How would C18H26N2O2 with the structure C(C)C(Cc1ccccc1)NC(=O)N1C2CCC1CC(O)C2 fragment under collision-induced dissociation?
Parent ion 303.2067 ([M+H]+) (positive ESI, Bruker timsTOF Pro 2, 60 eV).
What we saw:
77.039 / 25 C6H5+
82.066 / 3 C5H8N+
84.082 / 10 C5H10N+
91.055 / 100 C7H7+
93.071 / 15 C7H9+
128.107 / 9 C7H14NO+
CCS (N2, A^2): 170.0
